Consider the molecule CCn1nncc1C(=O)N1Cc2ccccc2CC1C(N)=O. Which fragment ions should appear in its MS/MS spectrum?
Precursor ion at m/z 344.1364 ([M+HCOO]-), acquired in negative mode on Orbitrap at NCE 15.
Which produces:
201.0662 100
44.9977 33
298.1305 19
68.0501 6
96.0562 3
41.9981 2
